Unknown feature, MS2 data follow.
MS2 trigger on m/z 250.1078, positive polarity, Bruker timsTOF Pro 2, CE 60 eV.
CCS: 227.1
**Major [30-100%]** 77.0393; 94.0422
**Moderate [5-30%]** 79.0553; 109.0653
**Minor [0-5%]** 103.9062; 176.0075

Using [M+H]+, the arithmetic 250.1078 - 1.0073 gives 249.1005 Da for M.
Got 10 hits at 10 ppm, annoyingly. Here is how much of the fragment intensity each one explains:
C13H15NO4 +1.7 ppm, 99%
C10H16FNO5 -2.9 ppm, 99%
C7H16N5O3P +5.8 ppm, 99%
Tied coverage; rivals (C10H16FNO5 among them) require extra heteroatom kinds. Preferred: C13H15NO4, +1.7 ppm, RDBE 7.
Key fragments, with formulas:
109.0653 C7H9O+, loss of C6H7NO3
94.0422 C6H6O+, loss of C7H10NO3
79.0553 C6H7+, loss of C7H9NO4
77.0393 C6H5+, loss of C7H11NO4; phenyl
The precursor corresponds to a C13H15NO4 species with structure COc1ccc(C(NC(=O)C2CC2)C(=O)O)cc1.
